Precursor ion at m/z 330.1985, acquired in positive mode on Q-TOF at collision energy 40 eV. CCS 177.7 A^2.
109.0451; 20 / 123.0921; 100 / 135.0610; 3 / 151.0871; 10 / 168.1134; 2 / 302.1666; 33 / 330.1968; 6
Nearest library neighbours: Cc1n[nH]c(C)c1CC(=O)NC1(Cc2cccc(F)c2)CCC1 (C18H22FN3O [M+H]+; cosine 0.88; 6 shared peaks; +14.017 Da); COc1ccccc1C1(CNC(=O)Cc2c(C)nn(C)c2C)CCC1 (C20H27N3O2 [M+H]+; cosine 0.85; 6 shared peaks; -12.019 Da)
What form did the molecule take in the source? [M+H]+
Formula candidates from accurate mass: C19H24FN3O (+2.7 ppm), C11H23N9O3 (-3.5 ppm), C9H22F3N9O (+3.9 ppm), C14H27N5O2S (+8.1 ppm); 25 CHNOPSFCl formulas within 10 ppm
Which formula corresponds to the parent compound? C19H24FN3O
Assign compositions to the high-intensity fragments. 302.1666 C17H21FN3O+, 151.0871 C8H11N2O+, 123.0921 C7H11N2+, 109.0451 C7H6F+
Class-specific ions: 109.0451 = fluorobenzyl
Please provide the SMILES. Cc1nn(C)c(C)c1CC(=O)NCC1(c2ccc(F)cc2)CCC1
